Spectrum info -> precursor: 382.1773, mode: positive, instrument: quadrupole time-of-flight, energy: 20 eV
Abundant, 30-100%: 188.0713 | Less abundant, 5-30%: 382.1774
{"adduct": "[M+H]+", "candidate_formulas": "C18H30ClF2NOS (-1.2 ppm), C11H21F6N7O (-3.0 ppm), C21H23N3O4 (+3.1 ppm); 76 CHNOPSFCl formulas within 10 ppm", "formula": "C21H23N3O4", "smiles": "O=C(NC1CCN(C(=O)c2ccco2)CC1)c1ccc(N2CCCC2=O)cc1", "name": "N-[1-(furan-2-carbonyl)piperidin-4-yl]-4-(2-oxopyrrolidin-1-yl)benzamide"}
